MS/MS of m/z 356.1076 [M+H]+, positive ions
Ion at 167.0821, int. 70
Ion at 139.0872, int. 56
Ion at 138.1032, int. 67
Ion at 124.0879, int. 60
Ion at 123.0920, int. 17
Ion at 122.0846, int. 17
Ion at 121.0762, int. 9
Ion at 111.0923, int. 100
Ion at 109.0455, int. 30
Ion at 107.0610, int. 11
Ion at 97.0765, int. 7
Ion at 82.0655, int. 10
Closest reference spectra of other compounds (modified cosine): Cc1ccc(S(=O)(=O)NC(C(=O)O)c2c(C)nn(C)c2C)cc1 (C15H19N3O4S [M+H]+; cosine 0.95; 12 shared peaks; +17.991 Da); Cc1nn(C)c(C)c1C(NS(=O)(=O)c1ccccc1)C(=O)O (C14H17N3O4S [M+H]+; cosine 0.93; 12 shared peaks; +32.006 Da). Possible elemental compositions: C15H18FN3O4S (+0.3 ppm), C14H20ClF2NO5 (+1.5 ppm), C17H22ClNO3S (-1.6 ppm); 91 CHNOPSFCl formulas within 10 ppm. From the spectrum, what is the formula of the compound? C15H18FN3O4S. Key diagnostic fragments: 109.0455 = fluorobenzyl. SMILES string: Cc1cc(F)cc(S(=O)(=O)NC(C(=O)O)c2c(C)nn(C)c2C)c1. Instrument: Bruker timsTOF Pro 2. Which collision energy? 40 eV. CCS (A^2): 180.7.
